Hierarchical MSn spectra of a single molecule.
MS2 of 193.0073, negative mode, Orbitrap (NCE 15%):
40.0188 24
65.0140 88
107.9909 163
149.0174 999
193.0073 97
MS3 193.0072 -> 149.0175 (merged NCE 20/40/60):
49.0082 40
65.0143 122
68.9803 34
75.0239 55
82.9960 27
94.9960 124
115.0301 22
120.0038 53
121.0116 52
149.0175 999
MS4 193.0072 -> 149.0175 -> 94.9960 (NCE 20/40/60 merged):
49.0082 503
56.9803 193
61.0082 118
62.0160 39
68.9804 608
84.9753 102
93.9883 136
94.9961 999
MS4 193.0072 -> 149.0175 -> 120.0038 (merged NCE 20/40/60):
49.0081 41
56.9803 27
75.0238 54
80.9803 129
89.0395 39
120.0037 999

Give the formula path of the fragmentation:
C8H5N2O2S- -(CO2)-> C7H5N2S- -(C2H2N2)-> C5H3S-
C8H5N2O2S- -(CO2)-> C7H5N2S- -(HN2)-> C7H4S-
{"adduct": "[M-H]-", "formula": "C8H6N2O2S", "smiles": "n1[nH]c(-c2cccs2)cc1C(=O)O"}
